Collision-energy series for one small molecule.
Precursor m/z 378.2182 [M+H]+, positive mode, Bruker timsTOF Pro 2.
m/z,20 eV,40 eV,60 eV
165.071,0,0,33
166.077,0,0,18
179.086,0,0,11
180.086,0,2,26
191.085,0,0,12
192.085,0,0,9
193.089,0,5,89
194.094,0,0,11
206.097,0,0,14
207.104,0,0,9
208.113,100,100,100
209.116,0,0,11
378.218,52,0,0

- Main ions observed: 208.113 C15H14N+, 206.097 C15H12N+, 193.089 C14H11N+, 191.085 C15H11+, 179.086 C14H11+, 166.077 C13H10+, 165.071 C13H9+
- Based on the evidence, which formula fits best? C23H27N3O2
- Inferred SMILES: CC(=O)NC1CCCN(C(=O)CN2CCc3c(-c4ccccc4)cccc32)C1
